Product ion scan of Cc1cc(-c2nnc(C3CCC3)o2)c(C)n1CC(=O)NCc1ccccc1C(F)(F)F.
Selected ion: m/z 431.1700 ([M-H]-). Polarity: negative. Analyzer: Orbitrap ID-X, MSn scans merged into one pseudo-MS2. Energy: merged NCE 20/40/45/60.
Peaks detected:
- above 30% of base peak: 119.061 [C7H7N2-], 216.114 [C12H14N3O-], 431.170 [C22H22F3N4O2-]
- 5-30%: 41.998 [CNO-], 78.035, 118.054, 132.026 [C8H3FN-], 133.064 [C7H7N3-], 152.032 [C8H4F2N-], 180.027 [C9H4F2NO-], 188.083 [C10H10N3O-], 200.032 [C9H5F3NO-]
- below 5%: 112.019 [C8H2N-], 145.027 [C7H4F3-], 202.098 [C11H12N3O-], 230.129 [C13H16N3O-]
